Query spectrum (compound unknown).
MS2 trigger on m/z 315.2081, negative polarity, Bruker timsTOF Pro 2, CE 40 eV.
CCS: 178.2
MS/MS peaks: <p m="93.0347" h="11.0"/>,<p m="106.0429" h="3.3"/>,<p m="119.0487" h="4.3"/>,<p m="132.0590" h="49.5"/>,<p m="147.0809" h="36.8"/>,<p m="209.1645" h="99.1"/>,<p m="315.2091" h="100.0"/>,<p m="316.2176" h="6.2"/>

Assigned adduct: [M-H]-. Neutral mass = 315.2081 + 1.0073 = 316.2154 Da.
Formula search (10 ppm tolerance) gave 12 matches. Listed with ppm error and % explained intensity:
C19H28N2O2 +0.9 ppm, 95%
C14H29ClN6 +3.6 ppm, 77%
C12H25FN8O +5.8 ppm, 97%
Fragment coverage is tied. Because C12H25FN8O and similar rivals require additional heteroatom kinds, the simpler C19H28N2O2 is chosen (+0.9 ppm; RDBE 7).
Proposed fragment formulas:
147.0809 C10H11O-, loss of C9H16N2O
132.0590 C9H8O-, loss of C10H19N2O
106.0429 C7H6O-, loss of C12H21N2O
93.0347 C6H5O-, loss of C13H22N2O
Fragment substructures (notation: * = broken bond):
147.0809 *C1(Cc2ccc(O)cc2)CC1
106.0429 *Cc1ccc(O)cc1
93.0347 *c1ccc(O)cc1
The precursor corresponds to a C19H28N2O2 species with structure C1(C)CCCN(CCNC(=O)C2(Cc3ccc(O)cc3)CC2)C1.
